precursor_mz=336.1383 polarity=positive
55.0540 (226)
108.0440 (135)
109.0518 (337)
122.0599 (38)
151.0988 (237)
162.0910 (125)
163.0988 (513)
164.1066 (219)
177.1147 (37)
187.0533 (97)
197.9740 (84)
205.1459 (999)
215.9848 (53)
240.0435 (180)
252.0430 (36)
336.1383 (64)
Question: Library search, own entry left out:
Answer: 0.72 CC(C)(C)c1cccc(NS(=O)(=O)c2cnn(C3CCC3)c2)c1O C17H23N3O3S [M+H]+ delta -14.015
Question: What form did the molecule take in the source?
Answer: [M+H]+
Question: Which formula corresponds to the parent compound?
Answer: C16H21N3O3S
Question: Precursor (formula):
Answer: C16H22N3O3S+
Question: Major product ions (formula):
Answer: 151.0988 C9H13NO+, 109.0518 C6H7NO+, 55.0540 C4H7+
Question: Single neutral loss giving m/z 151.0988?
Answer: C7H9N2O2S
Question: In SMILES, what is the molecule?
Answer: CC(C)Oc1ccccc1NS(=O)(=O)c1ccnn1C1CCC1
Question: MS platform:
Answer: Orbitrap ID-X
Question: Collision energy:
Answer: 20% (normalized)
